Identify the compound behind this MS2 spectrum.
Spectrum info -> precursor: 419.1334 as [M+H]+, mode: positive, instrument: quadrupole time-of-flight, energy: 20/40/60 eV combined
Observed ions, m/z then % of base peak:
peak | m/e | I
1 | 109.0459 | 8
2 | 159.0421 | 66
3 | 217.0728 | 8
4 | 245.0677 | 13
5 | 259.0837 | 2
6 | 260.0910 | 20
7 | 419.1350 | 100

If [M+H]+ is correct, the neutral compound is 419.1334 - 1.0073 = 418.1261 Da.
212 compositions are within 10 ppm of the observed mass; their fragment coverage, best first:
C19H24F2O6S -0.1 ppm, 100%
C15H15FN10O4 -0.1 ppm, 100%
C17H26F4O3S2 +0.4 ppm, 100%
C20H17F3N4O3 +2.0 ppm, 100%
The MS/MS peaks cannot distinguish C20H17F3N4O3 from C19H24F2O6S. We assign C20H17F3N4O3 (+2.0 ppm error, RDBE 13).
MS2 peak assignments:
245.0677 C11H9N4O3+, loss of C9H9F3
159.0421 C8H6F3+, loss of C12H12N4O3
Identified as COc1cc2c(cc1OC)n(Cc1cccc(C(F)(F)F)c1)c(=O)n1nc(C)nc21 (molecular formula C20H17F3N4O3).
